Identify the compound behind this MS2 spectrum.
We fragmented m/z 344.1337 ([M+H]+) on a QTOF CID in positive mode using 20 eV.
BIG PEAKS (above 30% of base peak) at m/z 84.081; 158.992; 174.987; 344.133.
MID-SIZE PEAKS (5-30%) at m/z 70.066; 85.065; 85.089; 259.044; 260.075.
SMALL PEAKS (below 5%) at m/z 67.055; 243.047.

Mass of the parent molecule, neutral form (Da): 343.1254
State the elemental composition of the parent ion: C16H23FNO4S+
Which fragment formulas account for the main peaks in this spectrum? 174.987 C6H4FO3S+, 158.992 C6H4FO2S+, 84.081 C5H10N+
Q: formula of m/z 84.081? C5H10N+
Loss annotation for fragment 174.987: C10H19NO
Identify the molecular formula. C16H22FNO4S
Sum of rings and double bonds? 6
Groups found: sulfonamide; benzene ring; aryl fluoride
Assigned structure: CCN(C1CC1)S(=O)(=O)c1ccc(OC2CCOCC2)c(F)c1
